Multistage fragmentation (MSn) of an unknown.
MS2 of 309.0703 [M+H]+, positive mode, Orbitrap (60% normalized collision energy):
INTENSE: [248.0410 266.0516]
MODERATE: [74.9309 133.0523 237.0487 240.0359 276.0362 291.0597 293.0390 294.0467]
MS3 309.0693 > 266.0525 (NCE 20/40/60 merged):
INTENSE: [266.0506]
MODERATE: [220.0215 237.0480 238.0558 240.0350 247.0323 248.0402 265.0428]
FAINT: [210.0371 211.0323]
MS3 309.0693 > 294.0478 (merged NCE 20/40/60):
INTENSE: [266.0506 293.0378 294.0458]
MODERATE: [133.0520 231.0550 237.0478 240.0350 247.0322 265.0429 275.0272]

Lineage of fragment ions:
C17H13N2O2S+ -(C2H3O)-> C15H10N2OS+
C17H13N2O2S+ -(CH3)-> C16H10N2O2S+
Elemental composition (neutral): C17H12N2O2S
Propose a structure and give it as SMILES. COc1cccc(-c2cc(-c3cccs3)c(C#N)c(=O)[nH]2)c1
What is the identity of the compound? 6-(3-methoxyphenyl)-2-oxo-4-(2-thienyl)-1,2-dihydro-3-pyridinecarbonitrile
